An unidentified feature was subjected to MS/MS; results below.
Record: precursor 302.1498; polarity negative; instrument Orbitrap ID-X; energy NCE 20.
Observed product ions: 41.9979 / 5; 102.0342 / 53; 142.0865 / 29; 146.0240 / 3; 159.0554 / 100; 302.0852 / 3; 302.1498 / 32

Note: [M-H]- assumed; M = 302.1498 + 1.0073 = 303.1571 Da.
With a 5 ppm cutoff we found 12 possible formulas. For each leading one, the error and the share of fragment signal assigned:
C10H22N7O2P -0.6 ppm, 46%
C9H18FN9O2 +1.1 ppm, 46%
C16H21N3O3 -4.0 ppm, 100%
C12H17N9O +4.8 ppm, 83%
C8H23ClFN7O2 -5.0 ppm, 53%
Final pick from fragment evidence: C16H21N3O3, at -4.0 ppm, RDBE 8.
Identify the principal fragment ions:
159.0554 C9H7N2O-, loss of C7H13NO2
142.0865 C7H12NO2-, loss of C9H8N2O
41.9979 CNO-, loss of C15H20N2O2; cyanate
Bond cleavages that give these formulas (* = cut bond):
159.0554 *c1nn(C)c(=O)c2ccccc12
142.0865 *C(=O)NC(CO)C(C)CC
Formula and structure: C16H21N3O3; CCC(C)C(CO)NC(=O)c1nn(C)c(=O)c2ccccc12
